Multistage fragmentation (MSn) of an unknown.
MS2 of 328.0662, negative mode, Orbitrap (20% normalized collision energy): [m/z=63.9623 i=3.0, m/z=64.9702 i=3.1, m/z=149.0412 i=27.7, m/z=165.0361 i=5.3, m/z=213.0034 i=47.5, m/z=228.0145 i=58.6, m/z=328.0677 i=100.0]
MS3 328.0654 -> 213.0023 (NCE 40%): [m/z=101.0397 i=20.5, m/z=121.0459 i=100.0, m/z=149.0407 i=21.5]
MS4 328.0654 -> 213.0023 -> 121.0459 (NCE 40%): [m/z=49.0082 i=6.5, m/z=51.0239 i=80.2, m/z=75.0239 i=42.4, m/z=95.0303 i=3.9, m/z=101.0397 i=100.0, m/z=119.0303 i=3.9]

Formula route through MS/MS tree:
C14H15FNO5S- -(C5H9NO2)-> C9H6FO3S- -(CO3S)-> C8H6F-
1. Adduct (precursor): [M-H]-
2. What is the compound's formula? C14H16FNO5S
3. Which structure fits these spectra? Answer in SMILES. Cc1c(S(=O)(=O)NC(C(=O)O)C(C)C)oc2ccc(F)cc12
